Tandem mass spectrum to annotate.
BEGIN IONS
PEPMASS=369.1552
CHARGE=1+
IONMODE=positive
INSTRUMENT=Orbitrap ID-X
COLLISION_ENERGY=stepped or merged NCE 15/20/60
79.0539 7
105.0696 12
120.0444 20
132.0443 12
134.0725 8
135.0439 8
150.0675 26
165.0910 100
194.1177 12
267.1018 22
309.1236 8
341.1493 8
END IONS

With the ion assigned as [M+H]+, the free molecule has mass 369.1552 - 1.0073 = 368.1479.
5 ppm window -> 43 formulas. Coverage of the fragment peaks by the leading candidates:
C14H21ClN8O2 +0.9 ppm, 100%
C19H20N4O4 -1.4 ppm, 100%
C12H20N10O2S -3.3 ppm, 100%
Tie-break: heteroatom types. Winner C19H20N4O4 (-1.4 ppm, RDBE 12); runner-up C14H21ClN8O2 needs more element kinds.
Proposed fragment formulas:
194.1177 C11H16NO2+, loss of C8H5N3O2
165.0910 C10H13O2+, loss of C9H8N4O2
150.0675 C9H10O2+, loss of C10H11N4O2
135.0439 C8H7O2+, loss of C11H14N4O2
134.0725 C9H10O+, loss of C10H11N4O3
105.0696 C8H9+, loss of C11H12N4O4
79.0539 C6H7+, loss of C13H14N4O4
The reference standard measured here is N-[2-(3,4-dimethoxyphenyl)ethyl]-2-(4-oxo-1,2,3-benzotriazin-3-yl)acetamide, C19H20N4O4, COc1ccc(CCNC(=O)Cn2nnc3ccccc3c2=O)cc1OC.
